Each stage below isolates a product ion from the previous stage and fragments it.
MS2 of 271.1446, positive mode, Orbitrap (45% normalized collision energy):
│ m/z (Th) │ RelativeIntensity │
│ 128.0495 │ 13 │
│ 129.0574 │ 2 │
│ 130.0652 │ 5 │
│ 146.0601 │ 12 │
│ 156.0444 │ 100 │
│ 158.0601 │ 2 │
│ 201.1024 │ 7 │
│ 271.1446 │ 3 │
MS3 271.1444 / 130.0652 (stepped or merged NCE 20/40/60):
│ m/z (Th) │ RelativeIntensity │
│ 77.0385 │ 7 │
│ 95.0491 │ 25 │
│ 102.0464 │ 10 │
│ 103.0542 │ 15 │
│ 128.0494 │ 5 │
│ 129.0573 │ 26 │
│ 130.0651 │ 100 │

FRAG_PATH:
C16H19N2O2+, minus C7H11NO2 gives C9H8N+
{"adduct": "[M+H]+", "formula": "C16H18N2O2", "smiles": "CCN(C(=O)c1ccc2cccnc2c1)C1CCOC1"}
